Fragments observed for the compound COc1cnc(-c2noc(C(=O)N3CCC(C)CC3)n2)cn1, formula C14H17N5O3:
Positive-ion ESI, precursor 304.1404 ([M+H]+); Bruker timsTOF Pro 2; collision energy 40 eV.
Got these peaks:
strong (>30%): 126.092 [C7H12NO+] 83.086 [C6H11+]
medium (5-30%): 98.097 [C6H12N+] 97.065 [C6H9O+] 84.081 [C5H10N+]
weak (<5%): 109.038 [C5H5N2O+] 81.069 [C6H9+]
Ion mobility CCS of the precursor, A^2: 174.2
